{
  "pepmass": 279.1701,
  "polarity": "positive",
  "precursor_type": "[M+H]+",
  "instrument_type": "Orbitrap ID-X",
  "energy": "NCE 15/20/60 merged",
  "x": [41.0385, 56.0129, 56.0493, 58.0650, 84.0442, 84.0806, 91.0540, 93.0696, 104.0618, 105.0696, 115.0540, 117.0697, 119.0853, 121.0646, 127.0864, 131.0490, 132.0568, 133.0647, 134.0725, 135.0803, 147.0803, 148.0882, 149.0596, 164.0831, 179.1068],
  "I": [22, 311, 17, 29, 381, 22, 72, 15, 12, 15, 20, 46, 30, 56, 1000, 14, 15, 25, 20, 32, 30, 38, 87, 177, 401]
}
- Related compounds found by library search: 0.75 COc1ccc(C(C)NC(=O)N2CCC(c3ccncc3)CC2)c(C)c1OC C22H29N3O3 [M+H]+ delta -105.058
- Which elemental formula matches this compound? C15H22N2O3
- Assign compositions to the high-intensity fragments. 179.1068 C11H15O2+; 127.0864 C6H11N2O+; 84.0442 C4H6NO+
- Top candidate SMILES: O(C)c1cc(C(C)NC(=O)N2CCC2)c(C)cc1OC
